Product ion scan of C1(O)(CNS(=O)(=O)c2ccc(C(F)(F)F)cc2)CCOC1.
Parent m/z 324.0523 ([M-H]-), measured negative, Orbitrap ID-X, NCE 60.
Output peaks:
<mz_array>59.0136 138.0363 145.0271 160.0381 161.0222 208.9893 224.0003</mz_array>
<intensity_array>3 2 39 100 27 10 75</intensity_array>
<ann>"C2H3O2-" "" "C7H4F3-" "" "" "C7H4F3O2S-" "C7H5F3NO2S-"</ann>
